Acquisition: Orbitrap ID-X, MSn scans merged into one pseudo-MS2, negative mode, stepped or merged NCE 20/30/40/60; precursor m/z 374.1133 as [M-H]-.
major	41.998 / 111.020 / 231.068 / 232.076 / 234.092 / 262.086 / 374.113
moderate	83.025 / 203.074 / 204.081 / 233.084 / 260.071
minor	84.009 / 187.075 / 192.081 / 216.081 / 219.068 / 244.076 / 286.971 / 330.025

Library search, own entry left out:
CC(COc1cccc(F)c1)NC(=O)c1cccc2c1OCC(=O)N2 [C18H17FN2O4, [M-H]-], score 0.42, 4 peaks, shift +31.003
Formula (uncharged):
C21H17N3O4
Indicative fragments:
41.998 = cyanate
Into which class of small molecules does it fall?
Pyridoindoles
Record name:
Nortadalafil
Molecular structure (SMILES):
O=C1NCC(=O)N2C1Cc1c([nH]c3ccccc13)C2c1ccc2c(c1)OCO2
